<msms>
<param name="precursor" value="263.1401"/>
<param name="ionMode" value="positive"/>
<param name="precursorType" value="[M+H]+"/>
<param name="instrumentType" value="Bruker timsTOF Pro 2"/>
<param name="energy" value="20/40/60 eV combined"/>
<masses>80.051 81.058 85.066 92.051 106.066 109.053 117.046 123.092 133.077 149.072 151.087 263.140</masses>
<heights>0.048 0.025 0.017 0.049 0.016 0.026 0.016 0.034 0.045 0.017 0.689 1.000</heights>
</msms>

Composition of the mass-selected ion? C14H19N2O3+. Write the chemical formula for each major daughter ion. 151.087 C8H11N2O+, 133.077 C8H9N2+, 123.092 C7H11N2+, 92.051 C6H6N+, 80.051 C5H6N+. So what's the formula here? C14H18N2O3. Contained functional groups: amide, pyridine. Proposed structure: C1CN(C(=O)C2CCOCC2)c2ccc(C)nc2O1.
